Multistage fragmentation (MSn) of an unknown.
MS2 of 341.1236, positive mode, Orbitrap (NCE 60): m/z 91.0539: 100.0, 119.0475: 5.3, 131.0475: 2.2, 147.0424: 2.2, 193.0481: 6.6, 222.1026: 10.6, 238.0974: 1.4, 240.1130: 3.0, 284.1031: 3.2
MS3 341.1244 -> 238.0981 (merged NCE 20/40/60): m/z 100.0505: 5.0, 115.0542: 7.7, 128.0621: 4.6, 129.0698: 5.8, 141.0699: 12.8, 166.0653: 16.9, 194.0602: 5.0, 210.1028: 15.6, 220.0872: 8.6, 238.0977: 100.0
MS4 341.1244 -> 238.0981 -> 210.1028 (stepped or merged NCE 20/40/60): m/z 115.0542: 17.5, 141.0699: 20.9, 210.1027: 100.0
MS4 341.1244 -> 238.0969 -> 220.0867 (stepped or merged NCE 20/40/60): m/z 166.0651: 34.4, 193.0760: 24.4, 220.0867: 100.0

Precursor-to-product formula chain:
C17H17N4O4+ -(C3H5NO3)-> C14H12N3O+ -(CO)-> C13H12N3+
C17H17N4O4+ -(C3H5NO3)-> C14H12N3O+ -(H2O)-> C14H10N3+
adduct: [M+H]+
formula: C17H16N4O4
smiles: O=C(O)CNC(=O)c1c(=O)cc(CCc2ccccc2)n2[nH]cnc12
name: Enarodustat
